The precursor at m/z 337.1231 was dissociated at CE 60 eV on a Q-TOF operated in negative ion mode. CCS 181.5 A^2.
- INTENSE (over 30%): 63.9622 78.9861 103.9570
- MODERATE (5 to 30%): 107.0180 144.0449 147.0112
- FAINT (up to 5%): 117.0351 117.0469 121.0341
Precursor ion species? [M-H]-
Which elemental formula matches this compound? C16H22N2O4S
Structural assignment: CC(C)S(=O)(=O)CC(=O)N1CCNC(=O)CC1c1ccccc1
